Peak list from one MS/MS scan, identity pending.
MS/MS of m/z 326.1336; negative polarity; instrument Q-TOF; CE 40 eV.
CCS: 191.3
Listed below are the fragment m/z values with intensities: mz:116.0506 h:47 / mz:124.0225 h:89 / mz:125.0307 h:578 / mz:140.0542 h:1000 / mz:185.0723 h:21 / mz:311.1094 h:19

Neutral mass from [M-H]-: 326.1336 + 1.0073 = 327.1409 Da.
Mass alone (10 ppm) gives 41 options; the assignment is C18H21N3OS, error +1.0 ppm, RDBE 10.
Fragment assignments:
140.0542 C7H10NS-, loss of C11H10N2O
125.0307 C6H7NS-, loss of C12H13N2O
124.0225 C6H6NS-, loss of C12H14N2O
116.0506 C8H6N-, loss of C10H14N2OS
Q: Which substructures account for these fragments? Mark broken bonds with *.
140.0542 *c1nc(C(C)(C)C)cs1
116.0506 *c1cccc(CC#N)c1
Result: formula C18H21N3OS, SMILES CC(NC(=O)c1cccc(CC#N)c1)c1nc(C(C)(C)C)cs1
